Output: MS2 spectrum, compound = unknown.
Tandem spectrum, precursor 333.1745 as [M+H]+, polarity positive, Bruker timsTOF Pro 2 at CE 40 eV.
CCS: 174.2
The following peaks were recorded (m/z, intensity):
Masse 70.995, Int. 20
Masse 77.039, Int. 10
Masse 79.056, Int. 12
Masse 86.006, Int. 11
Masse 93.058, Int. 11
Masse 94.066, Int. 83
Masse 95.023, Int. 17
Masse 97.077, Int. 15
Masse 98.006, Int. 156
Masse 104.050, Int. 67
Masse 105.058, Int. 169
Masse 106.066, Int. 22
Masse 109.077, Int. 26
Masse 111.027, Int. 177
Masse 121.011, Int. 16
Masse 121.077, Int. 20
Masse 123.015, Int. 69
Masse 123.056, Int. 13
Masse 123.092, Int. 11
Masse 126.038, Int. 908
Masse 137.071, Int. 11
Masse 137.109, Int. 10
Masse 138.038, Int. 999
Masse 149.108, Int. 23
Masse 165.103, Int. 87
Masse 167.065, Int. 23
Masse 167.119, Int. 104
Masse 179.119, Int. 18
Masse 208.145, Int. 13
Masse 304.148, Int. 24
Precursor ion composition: C17H25N4OS+. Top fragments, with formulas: 167.119 C9H15N2O+; 138.038 C7H8NS+; 126.038 C6H8NS+; 105.058 C7H7N+; 98.006 C4H4NS+. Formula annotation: C17H24N4OS. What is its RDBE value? 8. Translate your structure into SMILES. c1cc(C2OCCC2CNCc2cnc(C3CC3)s2)n(CC)n1.
